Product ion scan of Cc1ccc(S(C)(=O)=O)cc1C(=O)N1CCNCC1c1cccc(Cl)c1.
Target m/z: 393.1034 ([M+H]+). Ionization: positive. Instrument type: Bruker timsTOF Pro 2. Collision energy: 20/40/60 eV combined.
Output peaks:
strong (>30%): 197.0282 [C9H9O3S+] 240.0696 [C11H14NO3S+] 393.1047 [C19H22ClN2O3S+]
medium (5-30%): 107.0503 169.0330 [C8H9O2S+] 376.0790 [C19H19ClNO3S+]
